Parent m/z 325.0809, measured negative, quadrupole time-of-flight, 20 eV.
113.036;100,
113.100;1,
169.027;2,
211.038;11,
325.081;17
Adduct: [M-H]-
Neutral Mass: 326.0878
Formula: C15H13F3N2O3
Fragments: 211.038 C11H6F3O-
Smiles: CNC(=O)CNC(=O)c1ccc(-c2cccc(C(F)(F)F)c2)o1
